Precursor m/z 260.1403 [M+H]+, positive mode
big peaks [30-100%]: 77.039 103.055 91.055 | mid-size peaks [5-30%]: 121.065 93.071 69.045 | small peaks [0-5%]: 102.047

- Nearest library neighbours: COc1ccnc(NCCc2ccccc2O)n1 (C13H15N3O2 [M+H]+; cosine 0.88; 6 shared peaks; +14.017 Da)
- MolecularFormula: C14H17N3O2
- Which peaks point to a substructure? 91.055 = benzyl/tropylium; 77.039 = phenyl
- Degree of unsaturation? 8
- Connectivity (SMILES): O=C(CCn1cccn1)NCCc1ccc(O)cc1
- Instrument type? Bruker timsTOF Pro 2
- Which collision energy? 60 eV
